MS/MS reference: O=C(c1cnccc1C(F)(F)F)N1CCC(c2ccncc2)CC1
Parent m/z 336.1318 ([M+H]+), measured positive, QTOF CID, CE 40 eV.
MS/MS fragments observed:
mz 120.0816 intensity 1.00
mz 336.1327 intensity 0.79
mz 174.0168 intensity 0.36
mz 146.0973 intensity 0.23
mz 176.0325 intensity 0.18
mz 161.1079 intensity 0.15
mz 80.0502 intensity 0.09
mz 132.0813 intensity 0.08
mz 118.0659 intensity 0.08
mz 146.0218 intensity 0.07
mz 162.1153 intensity 0.06
mz 316.1265 intensity 0.05
mz 126.0356 intensity 0.05
mz 131.0736 intensity 0.05
